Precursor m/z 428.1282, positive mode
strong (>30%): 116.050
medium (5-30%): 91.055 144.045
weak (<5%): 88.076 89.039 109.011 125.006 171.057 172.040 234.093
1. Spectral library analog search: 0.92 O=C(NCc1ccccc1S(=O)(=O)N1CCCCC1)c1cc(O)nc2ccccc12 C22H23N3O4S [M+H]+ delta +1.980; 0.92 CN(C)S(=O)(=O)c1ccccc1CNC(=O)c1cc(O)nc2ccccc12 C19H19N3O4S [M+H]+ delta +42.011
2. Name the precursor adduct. [M+H]+
3. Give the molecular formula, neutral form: C21H21N3O5S
4. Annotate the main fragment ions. 172.040 C10H6NO2+, 144.045 C9H6NO+, 116.050 C8H6N+, 91.055 C7H7+, 89.039 C7H5+
5. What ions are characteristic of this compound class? 91.055 = benzyl/tropylium
6. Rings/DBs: 13
7. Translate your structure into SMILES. O=C(NCc1ccccc1S(=O)(=O)N1CCOCC1)c1cc(O)nc2ccccc12
8. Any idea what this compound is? 2-hydroxy-N-{[2-(morpholine-4-sulfonyl)phenyl]methyl}quinoline-4-carboxamide
9. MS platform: Bruker timsTOF Pro 2
10. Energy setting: 60 eV
11. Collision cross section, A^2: 198.8
